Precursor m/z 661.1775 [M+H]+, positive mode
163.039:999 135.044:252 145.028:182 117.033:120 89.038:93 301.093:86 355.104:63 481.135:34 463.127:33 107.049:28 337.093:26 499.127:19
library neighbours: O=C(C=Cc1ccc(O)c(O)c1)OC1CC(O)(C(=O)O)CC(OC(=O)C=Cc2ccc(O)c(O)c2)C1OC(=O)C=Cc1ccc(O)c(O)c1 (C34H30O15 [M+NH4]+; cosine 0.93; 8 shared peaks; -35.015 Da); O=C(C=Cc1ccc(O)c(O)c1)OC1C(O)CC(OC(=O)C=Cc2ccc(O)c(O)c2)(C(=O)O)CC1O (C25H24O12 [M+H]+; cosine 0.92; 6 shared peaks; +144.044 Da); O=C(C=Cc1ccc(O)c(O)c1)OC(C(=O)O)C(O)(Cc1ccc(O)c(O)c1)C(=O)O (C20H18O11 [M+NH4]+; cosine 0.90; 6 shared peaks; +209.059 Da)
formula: C31H32O16
smiles: CC(O)(CC(=O)O)CC(=O)OC1C(OC(=O)C=Cc2ccc(O)c(O)c2)CC(O)(C(=O)O)CC1OC(=O)C=Cc1ccc(O)c(O)c1
name: 4-O-(4-Carboxy-3-hydroxy-3-methylbutanoyl)-3,5-di-O-caffeoylquinic acid
instrument: Orbitrap ID-X
collision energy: stepped or merged NCE 15/20/60
